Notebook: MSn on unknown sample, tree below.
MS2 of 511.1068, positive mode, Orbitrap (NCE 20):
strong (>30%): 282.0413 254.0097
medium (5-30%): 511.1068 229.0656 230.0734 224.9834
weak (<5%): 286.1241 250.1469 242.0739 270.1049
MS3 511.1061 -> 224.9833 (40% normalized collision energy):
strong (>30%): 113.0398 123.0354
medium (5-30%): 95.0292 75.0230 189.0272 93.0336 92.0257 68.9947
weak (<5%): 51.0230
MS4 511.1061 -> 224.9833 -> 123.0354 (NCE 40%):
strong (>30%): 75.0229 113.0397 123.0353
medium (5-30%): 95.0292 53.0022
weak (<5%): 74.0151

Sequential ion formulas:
C24H23ClF3N2O3S+ -(C17H19ClN2)-> C7H4F3O3S+
1. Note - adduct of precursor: [M+H]+
2. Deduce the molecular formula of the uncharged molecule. C24H22ClF3N2O3S
3. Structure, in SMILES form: O=S(=O)(NCCCN1c2ccccc2CCc2ccc(Cl)cc21)c1ccc(OC(F)(F)F)cc1
4. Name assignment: RTC-5
